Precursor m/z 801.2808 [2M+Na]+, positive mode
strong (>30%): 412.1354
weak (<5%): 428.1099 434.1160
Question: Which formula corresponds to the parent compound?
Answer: C18H22F3NO5
Question: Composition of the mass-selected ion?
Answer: C36H44F6N2NaO10+
Question: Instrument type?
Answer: Bruker timsTOF Pro 2
Question: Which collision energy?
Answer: 20/40/60 eV combined
Question: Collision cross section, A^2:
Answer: 253.7
